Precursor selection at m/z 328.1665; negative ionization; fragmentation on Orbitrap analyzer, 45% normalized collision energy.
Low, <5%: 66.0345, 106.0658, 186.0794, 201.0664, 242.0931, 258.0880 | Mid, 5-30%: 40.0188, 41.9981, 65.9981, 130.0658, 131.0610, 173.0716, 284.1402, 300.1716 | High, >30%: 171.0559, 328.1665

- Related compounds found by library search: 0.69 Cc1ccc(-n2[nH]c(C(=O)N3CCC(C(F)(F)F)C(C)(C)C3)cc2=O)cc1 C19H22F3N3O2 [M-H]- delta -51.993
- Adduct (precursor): [M-H]-
- Candidate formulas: C18H23N3O3 (-0.5 ppm), C10H27N5O5S (+1.5 ppm), C18H26ClF2N (+4.8 ppm); 17 CHNOPSFCl formulas within 5 ppm
- Formula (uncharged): C18H23N3O3
- What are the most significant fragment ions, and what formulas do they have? 300.1716 C17H22N3O2-; 171.0559 C10H7N2O-; 131.0610 C8H7N2-
- Substructures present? amide; benzene ring; morpholine; pyrazole
- SMILES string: CCC1(C)COCCN1C(=O)c1cc(=O)n(-c2ccc(C)cc2)[nH]1
- Library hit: 5-(3-ethyl-3-methylmorpholine-4-carbonyl)-2-(4-methylphenyl)-2,3-dihydro-1H-pyrazol-3-one
